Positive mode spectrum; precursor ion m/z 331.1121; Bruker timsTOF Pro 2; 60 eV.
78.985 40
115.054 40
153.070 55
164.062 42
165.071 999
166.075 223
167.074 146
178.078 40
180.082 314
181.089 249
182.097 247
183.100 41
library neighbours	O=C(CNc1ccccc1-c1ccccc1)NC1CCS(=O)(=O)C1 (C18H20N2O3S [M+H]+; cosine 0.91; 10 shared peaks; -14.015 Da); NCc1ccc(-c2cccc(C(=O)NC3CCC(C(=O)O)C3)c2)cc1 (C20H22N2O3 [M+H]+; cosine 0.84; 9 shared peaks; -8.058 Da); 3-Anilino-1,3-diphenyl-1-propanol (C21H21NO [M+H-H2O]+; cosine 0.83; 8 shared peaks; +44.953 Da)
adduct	[M+H]+
candidate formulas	C17H18N2O3S (+3.1 ppm), C16H20ClFO4 (+4.3 ppm), C18H19O4P (+8.3 ppm), C14H20ClFN4S (-10.0 ppm); 73 CHNOPSFCl formulas within 10 ppm
formula	C17H18N2O3S
fragments	182.097 C13H12N+, 180.082 C13H10N+, 165.071 C13H9+
smiles	CC(NS(C)(=O)=O)C(=O)Nc1ccc2c(c1)Cc1ccccc1-2
